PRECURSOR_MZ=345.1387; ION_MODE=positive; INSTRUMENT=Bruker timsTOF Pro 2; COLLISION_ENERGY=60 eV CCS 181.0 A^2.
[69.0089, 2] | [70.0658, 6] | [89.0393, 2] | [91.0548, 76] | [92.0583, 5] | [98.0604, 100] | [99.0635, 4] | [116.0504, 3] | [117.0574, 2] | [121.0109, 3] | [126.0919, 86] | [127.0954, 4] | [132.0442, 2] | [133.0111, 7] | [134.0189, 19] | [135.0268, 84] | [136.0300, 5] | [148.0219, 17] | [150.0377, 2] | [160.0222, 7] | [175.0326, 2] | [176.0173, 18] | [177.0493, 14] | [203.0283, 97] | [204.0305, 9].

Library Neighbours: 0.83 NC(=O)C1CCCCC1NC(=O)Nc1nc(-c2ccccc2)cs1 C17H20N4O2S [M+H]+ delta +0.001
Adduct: [M+H]+
Neutral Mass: 344.1307
Candidate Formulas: C18H26Cl2O2 (+1.3 ppm), C17H20N4O2S (+2.1 ppm), C9H16F4N8O2 (-5.3 ppm), C9H19ClF2N8O2 (+7.8 ppm); 74 CHNOPSFCl formulas within 10 ppm
Formula: C17H20N4O2S
Fragments: 203.0283 C10H7N2OS+, 177.0493 C9H9N2S+, 160.0222 C9H6NS+, 126.0919 C7H12NO+, 98.0604 C5H8NO+
Smiles: O=C(NCCCN1CCCC1=O)Nc1nc(-c2ccccc2)cs1
